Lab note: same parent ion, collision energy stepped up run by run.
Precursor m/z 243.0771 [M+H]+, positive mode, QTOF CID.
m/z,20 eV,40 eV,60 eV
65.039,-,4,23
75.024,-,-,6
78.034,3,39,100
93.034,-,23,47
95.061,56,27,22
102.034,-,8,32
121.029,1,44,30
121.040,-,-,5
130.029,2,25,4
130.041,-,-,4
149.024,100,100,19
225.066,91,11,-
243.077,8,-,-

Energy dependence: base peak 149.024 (C8H5O3+) at low CE -> 78.034 (C5H4N+) at high CE.
- Assign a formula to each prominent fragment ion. 225.066 C13H9N2O2+; 149.024 C8H5O3+; 130.029 C8H4NO+; 121.029 C7H5O2+; 102.034 C7H4N+; 95.061 C5H7N2+; 93.034 C6H5O+; 78.034 C5H4N+
- Predicted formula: C13H10N2O3
- Proposed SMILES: O=C(O)c1ccccc1C(=O)Nc1ccccn1
